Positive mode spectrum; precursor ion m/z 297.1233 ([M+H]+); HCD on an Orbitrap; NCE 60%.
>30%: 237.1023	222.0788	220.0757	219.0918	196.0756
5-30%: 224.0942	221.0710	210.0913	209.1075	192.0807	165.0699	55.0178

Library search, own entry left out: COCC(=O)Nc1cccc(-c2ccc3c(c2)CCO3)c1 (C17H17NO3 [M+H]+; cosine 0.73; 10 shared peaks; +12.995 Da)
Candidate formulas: C17H16N2O3 (-0.2 ppm), C9H17F5N2O3 (+0.3 ppm), C15H18F2N2S (+0.5 ppm), C12H25ClN2S2 (+4.2 ppm); 18 CHNOPSFCl formulas within 5 ppm
What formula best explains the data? C17H16N2O3
PRECURSOR_FORMULA: C17H17N2O3+
Fragment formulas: 237.1023 C15H13N2O+, 222.0788 C14H10N2O+, 220.0757 C15H10NO+
Double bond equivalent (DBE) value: 11
Class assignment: Indolines
Functional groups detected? carboxylic acid, lactam, benzene ring
Output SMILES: Cc1c[nH]c(C=C2C(=O)Nc3ccccc32)c1CCC(=O)O
